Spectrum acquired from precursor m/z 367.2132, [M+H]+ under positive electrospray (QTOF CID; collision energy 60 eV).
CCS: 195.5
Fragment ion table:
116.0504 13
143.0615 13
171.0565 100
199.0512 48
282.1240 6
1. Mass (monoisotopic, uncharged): 366.2056
2. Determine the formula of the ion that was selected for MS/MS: C21H27N4O2+
3. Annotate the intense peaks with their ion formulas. 282.1240 C16H16N3O2+; 199.0512 C11H7N2O2+; 171.0565 C10H7N2O+; 143.0615 C9H7N2+; 116.0504 C8H6N+
4. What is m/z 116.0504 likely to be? C8H6N+
5. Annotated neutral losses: C5H11N (piperidine) to 282.1240
6. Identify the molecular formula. C21H26N4O2
7. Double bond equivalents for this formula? 11
8. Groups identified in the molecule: amide; tertiary amine; benzene ring; piperidine; pyrrolidine
9. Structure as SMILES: O=C(c1cccc(Oc2cnccn2)c1)N1CCCC1CN1CCCCC1
